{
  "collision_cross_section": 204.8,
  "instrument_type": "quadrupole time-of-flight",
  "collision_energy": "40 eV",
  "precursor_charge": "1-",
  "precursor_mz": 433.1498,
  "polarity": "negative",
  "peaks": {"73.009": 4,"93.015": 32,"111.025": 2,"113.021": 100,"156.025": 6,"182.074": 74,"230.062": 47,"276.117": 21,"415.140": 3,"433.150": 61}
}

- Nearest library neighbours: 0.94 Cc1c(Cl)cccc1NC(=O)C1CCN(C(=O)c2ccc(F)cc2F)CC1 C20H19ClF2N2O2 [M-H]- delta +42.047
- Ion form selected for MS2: [M-H]-
- What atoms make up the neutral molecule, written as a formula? C23H25ClF2N2O2
- What's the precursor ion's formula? C23H24ClF2N2O2-
- Enter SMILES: CCc1ccc(Cl)c(CC)c1NC(=O)C1CCN(C(=O)c2ccc(F)cc2F)CC1
- What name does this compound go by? N-(3-chloro-2,6-diethylphenyl)-1-(2,4-difluorobenzoyl)piperidine-4-carboxamide
